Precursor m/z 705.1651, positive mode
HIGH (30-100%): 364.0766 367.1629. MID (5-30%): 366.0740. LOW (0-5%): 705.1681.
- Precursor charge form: [2M+Na]+
- Predicted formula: C14H19N3O3S2
- Report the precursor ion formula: C28H38N6NaO6S4+
- Instrument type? Bruker timsTOF Pro 2
- CE: 20 eV
- CCS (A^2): 265.1
